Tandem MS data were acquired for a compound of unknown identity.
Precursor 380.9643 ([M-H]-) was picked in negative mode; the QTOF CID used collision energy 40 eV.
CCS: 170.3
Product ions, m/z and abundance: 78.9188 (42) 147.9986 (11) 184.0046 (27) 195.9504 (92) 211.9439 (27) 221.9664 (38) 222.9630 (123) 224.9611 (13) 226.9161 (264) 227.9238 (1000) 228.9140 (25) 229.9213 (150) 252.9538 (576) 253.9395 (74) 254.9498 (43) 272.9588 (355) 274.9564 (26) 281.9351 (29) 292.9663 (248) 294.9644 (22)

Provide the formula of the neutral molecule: C11H10BrF3N4OS
In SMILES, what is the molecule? c1(Br)cnc2[nH]c(SC(C)C(=O)NCC(F)(F)F)nc2c1
